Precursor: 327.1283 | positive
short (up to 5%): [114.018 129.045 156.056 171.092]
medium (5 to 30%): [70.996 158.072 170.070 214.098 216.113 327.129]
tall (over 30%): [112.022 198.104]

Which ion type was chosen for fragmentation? [M+H]+. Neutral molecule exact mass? 326.1201. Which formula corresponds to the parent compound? C17H18N4OS. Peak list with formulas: 198.104 C12H12N3+; 158.072 C9H8N3+; 112.022 C5H6NS+. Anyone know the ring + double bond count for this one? 11. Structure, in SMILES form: Cc1nc(COC2CCN(c3ccnc4ccncc34)C2)cs1. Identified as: 4-{3-[(2-methyl-1,3-thiazol-4-yl)methoxy]pyrrolidin-1-yl}-1,6-naphthyridine. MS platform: Bruker timsTOF Pro 2. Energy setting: 40 eV. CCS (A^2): 172.8.
